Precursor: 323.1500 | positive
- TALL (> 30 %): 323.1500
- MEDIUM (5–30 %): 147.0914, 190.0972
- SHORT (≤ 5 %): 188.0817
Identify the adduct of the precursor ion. [M+H]+. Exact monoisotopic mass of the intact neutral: 322.1430. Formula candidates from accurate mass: C18H18N4O2 (-0.8 ppm), C10H22N6O4S (+1.2 ppm), C11H23F4N2O2P (-1.9 ppm), C13H21F3N4S (-3.7 ppm); 20 CHNOPSFCl formulas within 5 ppm. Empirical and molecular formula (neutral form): C18H18N4O2. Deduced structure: COc1ccccc1C=NNC(=O)c1c(C)nc2ccc(C)cn12. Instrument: Orbitrap ID-X. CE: NCE 20.
